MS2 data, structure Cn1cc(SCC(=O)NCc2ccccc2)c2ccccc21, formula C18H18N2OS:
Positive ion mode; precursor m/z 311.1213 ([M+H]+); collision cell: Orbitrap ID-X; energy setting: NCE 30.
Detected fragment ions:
91.054 | 788
108.081 | 317
131.073 | 25
162.037 | 1000
163.044 | 21
176.053 | 23
220.066 | 65
220.112 | 51
221.120 | 23
242.085 | 28
252.084 | 400
311.120 | 30
